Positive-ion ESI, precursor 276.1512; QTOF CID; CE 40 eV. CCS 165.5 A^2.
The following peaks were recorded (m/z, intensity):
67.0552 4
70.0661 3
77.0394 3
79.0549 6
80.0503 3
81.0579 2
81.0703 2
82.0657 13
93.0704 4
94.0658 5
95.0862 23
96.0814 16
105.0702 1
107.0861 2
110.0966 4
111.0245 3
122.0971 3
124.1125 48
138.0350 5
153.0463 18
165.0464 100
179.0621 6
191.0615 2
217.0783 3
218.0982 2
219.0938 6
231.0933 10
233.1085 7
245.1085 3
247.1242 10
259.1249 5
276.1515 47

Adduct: [M+H]+
Precursor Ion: C15H19FN3O+
Fragments: 165.0464 C8H6FN2O+; 153.0463 C7H6FN2O+; 124.1125 C8H14N+; 96.0814 C6H10N+; 95.0862 C7H11+
Formula: C15H18FN3O
Rdbe: 8
Groups: secondary amine, benzene ring, piperidine, pyrrolidine, aryl fluoride
Smiles: N1(c2nc3cc(F)ccc3o2)CCC2(CCNC2)CC1
